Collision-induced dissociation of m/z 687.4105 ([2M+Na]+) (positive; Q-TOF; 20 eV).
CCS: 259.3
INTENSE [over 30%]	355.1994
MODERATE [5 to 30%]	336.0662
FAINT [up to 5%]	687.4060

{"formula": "C19H28N2O3", "fragments": "355.1994 C19H28N2NaO3+"}
